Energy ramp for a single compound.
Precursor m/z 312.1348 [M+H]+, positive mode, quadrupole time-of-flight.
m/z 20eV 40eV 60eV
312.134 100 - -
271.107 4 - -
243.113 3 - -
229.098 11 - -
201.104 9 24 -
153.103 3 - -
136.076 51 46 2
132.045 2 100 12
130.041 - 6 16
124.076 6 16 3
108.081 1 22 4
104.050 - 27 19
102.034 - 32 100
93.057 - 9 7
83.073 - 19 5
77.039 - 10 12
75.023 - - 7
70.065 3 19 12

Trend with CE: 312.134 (C17H18N3O3+) dominant early, 102.034 (C7H4N+) dominant late.
What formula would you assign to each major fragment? 229.098 C13H13N2O2+; 201.104 C12H13N2O+; 136.076 C8H10NO+; 132.045 C8H6NO+; 124.076 C7H10NO+; 108.081 C7H10N+; 104.050 C7H6N+; 102.034 C7H4N+. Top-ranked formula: C17H17N3O3. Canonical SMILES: Cc1cc(C2CCCN2C(=O)COc2cccc(C#N)c2)on1.
